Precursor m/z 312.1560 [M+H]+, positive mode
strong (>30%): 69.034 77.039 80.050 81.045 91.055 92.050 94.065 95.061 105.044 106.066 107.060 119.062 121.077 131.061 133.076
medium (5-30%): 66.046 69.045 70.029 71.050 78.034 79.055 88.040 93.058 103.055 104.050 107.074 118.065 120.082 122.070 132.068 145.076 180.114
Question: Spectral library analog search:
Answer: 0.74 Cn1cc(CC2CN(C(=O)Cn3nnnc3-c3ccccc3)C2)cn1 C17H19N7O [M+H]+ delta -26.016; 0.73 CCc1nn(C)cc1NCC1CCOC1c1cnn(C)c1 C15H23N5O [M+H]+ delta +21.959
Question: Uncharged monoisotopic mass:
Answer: 311.1481
Question: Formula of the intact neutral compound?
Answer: C14H21N3O5
Question: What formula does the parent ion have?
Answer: C14H22N3O5+
Question: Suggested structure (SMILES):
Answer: COCCn1cc(C2OCCC2C(=O)NC(C)C(=O)O)cn1
Question: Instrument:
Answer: Bruker timsTOF Pro 2
Question: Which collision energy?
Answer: 60 eV
Question: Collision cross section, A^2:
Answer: 174.6
